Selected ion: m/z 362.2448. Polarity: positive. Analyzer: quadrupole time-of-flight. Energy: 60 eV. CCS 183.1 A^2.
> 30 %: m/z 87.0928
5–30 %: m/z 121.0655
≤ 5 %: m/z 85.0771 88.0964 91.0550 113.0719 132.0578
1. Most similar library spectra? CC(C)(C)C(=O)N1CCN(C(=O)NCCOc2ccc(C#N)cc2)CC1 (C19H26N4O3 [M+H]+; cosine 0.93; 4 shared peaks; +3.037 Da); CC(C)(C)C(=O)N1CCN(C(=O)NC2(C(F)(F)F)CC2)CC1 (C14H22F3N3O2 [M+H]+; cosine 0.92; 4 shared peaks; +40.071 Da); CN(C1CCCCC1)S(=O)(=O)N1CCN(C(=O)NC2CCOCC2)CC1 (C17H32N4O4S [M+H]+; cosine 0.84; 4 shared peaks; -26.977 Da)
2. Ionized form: [M+H]+
3. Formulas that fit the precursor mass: C13H31N9OS (+0.8 ppm), C20H31N3O3 (+2.7 ppm), C18H28FN7 (-4.1 ppm); 20 CHNOPSFCl formulas within 10 ppm
4. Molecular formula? C20H31N3O3
5. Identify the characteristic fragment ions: 91.0550 = benzyl/tropylium
6. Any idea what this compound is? 4-(2,2-dimethylpropanoyl)-N-[3-(3-methoxyphenyl)propyl]piperazine-1-carboxamide
7. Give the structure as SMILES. COc1cccc(CCCNC(=O)N2CCN(C(=O)C(C)(C)C)CC2)c1
